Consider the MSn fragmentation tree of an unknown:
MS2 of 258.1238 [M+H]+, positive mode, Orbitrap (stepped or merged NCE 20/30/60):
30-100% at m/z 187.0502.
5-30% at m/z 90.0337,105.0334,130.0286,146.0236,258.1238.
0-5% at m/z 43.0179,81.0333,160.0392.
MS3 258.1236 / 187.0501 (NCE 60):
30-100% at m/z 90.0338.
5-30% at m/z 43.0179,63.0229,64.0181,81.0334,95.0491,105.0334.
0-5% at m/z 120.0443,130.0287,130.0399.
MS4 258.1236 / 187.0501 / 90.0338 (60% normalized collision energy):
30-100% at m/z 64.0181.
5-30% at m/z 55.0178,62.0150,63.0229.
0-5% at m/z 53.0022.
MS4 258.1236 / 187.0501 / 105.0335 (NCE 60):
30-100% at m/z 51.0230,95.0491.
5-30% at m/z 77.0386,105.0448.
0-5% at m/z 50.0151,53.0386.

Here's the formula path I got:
C14H16N3O2+, minus C4H9N gives C10H7N2O2+, minus C4H3NO2 gives C6H4N+
C14H16N3O2+, minus C4H9N gives C10H7N2O2+, minus C3H2N2O gives C7H5O+
{"formula": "C14H15N3O2", "smiles": "Cc1nnc(-c2ccccc2C(=O)N2CCCC2)o1"}
